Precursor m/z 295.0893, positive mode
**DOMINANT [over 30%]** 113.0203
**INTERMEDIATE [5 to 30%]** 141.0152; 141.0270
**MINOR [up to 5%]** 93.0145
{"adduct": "[M+H]+", "formula": "C14H12F2N2O3", "precursor_ion": "C14H13F2N2O3+", "smiles": "O=C1CC(N(C(=O)c2ccc(F)c(F)c2)C2CC2)C(=O)N1", "name": "N-cyclopropyl-N-(2,5-dioxopyrrolidin-3-yl)-3,4-difluorobenzamide", "instrument": "Bruker timsTOF Pro 2", "collision_energy": "60 eV", "ccs": "159.4"}
